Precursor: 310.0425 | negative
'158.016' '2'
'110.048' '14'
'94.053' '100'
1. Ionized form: [M-H]-
2. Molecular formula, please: C13H14ClN3O2S
3. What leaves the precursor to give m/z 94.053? C8H7ClNO2S
4. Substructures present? aniline nitrogen, sulfonamide, benzene ring, pyrazole, aryl chloride
5. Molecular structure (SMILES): Cc1n[nH]c(C)c1S(=O)(=O)N1CCc2cc(Cl)ccc21
6. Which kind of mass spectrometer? Bruker timsTOF Pro 2
7. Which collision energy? 60 eV
8. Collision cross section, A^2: 165.3
